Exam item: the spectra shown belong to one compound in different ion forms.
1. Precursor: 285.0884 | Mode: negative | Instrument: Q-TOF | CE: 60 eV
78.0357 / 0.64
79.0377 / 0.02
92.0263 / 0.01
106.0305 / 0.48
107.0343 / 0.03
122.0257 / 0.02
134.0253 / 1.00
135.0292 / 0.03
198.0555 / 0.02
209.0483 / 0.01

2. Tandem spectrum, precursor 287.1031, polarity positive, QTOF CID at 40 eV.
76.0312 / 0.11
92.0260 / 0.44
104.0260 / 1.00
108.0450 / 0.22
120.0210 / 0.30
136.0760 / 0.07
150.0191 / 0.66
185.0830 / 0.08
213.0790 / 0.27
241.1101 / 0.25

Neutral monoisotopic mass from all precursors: 286.0957 from 285.0884 as [M-H]-, 286.0958 from 287.1031 as [M+H]+.
formula	C15H14N2O4
fragments	from the [M+H]+ precursor, 213.0790 C13H11NO2+, 150.0191 C7H4NO3+, 120.0210 C7H4O2+, 104.0260 C7H4O+, 92.0260 C6H4O+
smiles	CCOc1ccc(NC(=O)c2ccc([N+](=O)[O-])cc2)cc1
